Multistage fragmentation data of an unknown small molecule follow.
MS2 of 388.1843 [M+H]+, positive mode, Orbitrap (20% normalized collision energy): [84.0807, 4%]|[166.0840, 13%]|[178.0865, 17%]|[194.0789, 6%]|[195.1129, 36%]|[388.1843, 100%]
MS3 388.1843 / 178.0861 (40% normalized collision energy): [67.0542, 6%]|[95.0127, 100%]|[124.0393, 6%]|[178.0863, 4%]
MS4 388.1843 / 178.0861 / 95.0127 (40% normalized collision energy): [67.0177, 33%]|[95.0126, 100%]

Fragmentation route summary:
C18H25F3N3O3+, minus C8H13F3N2O gives C10H12NO2+, minus C5H9N gives C5H3O2+
Give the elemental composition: C18H24F3N3O3
Identify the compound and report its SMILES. C1CC(NC(=O)C2CCCN(CC(F)(F)F)C2)CCN1C(=O)c1ccoc1
